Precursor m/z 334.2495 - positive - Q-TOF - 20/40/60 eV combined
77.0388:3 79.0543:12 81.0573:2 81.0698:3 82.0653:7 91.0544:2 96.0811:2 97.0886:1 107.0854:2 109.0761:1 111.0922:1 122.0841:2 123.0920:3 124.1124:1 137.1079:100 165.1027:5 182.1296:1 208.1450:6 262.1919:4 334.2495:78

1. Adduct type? [M+H]+
2. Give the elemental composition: C19H31N3O2
3. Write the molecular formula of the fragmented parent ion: C19H32N3O2+
4. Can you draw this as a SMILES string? CCOC1CC(NC(=O)C(C)c2c(C)nn(C)c2C)C12CCCC2
